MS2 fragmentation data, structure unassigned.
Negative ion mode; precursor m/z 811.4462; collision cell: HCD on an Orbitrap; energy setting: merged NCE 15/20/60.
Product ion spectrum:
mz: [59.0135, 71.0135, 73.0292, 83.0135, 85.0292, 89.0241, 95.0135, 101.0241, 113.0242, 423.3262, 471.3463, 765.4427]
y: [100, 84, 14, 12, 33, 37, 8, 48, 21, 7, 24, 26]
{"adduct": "[M+HCOO]-", "neutral_mass": "766.4503", "diagnostic_ions": "113.0242 = hexuronic-acid or hexose ring fragment, 59.0135 = acetate or sugar cross-ring ion", "formula": "C41H66O13", "rdbe": "9", "class": "Triterpenoids", "np_class": "Terpenoids > Triterpenoids > Oleanane triterpenoids", "smiles": "CC1(C)CCC2(C(=O)O)CCC3(C)C(=CCC4C5(C)CCC(OC6OCC(O)C(O)C6OC6OC(CO)C(O)C(O)C6O)C(C)(CO)C5CCC43C)C2C1", "name": "Cauloside C"}
